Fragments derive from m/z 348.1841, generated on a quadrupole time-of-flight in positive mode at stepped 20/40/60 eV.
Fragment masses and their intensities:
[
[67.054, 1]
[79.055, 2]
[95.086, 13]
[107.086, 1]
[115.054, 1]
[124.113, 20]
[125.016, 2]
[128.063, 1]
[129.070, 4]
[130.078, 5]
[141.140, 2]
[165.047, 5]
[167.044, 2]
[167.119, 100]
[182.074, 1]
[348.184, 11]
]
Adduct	[M+H]+
Formula	C19H26ClN3O
Smiles	O=C(NC1CC(c2ccccc2Cl)C1)NC1CCC2CNCC2C1
